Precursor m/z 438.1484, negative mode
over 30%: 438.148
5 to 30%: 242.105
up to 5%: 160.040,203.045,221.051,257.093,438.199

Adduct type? [M-H]-. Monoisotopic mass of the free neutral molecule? 439.1566. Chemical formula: C23H25N3O4S. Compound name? N-{3-ETHYL-4-[4-METHYL-3-(1,2,3,4-TETRAHYDROQUINOLINE-1-SULFONYL)PHENYL]-1,2-OXAZOL-5-YL}ACETAMIDE. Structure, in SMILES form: CCc1noc(NC(C)=O)c1-c1ccc(C)c(S(=O)(=O)N2CCCc3ccccc32)c1. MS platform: Orbitrap ID-X. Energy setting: 20% (normalized).
